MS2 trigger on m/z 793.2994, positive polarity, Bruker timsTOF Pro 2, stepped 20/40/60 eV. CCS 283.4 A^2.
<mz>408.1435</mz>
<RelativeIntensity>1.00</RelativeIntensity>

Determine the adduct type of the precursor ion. [2M+Na]+. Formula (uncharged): C22H19N5O2.
